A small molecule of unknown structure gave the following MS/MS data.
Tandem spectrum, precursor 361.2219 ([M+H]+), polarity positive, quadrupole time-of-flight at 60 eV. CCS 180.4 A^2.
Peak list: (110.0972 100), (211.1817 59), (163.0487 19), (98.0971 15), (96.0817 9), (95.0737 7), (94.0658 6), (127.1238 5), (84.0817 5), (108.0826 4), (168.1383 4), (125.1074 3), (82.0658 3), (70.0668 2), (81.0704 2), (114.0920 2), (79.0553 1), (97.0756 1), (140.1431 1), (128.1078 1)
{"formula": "C17H27F3N4O", "smiles": "FC(F)(F)Cn1ccnc1CN1CCCC(CNC(=O)C(C)(C)C)C1"}
